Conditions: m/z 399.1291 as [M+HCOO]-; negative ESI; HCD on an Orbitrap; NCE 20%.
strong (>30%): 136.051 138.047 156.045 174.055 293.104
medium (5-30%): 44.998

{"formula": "C16H17F3N4O2", "fragments": "174.055 C10H8NO2-, 156.045 C10H6NO-, 138.047 C6H5FN3-", "smiles": "O=C(NCc1nccn1CC(F)(F)F)NC1c2ccccc2CC1O"}
